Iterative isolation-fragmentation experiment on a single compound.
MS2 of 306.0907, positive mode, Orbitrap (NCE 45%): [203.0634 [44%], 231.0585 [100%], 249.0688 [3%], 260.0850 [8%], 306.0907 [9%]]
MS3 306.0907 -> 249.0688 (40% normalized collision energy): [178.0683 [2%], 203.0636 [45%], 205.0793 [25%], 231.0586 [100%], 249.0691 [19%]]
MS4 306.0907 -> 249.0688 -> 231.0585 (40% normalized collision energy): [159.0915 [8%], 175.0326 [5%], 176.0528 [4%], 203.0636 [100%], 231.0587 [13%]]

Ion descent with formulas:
C14H16N3O3S+ -(C2H3NO)-> C12H13N2O2S+ -(H2O)-> C12H11N2OS+
{"adduct": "[M+H]+", "formula": "C14H15N3O3S", "smiles": "Nc1c(C(=O)NCC(=O)O)sc2nc3c(cc12)CCCC3"}
